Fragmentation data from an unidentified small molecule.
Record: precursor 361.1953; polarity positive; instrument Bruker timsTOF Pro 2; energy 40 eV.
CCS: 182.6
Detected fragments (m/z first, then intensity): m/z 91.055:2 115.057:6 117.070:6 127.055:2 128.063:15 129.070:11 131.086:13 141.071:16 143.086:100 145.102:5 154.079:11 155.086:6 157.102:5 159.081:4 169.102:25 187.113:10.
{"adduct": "[M+H]+", "formula": "C20H28N2O2S", "name": "1-{1,3-dihydrospiro[indene-2,4'-oxan]-3-yl}-3-{[1-(ethylsulfanyl)cyclopropyl]methyl}urea", "smiles": "CCSC1(CNC(=O)NC2c3ccccc3CC23CCOCC3)CC1"}
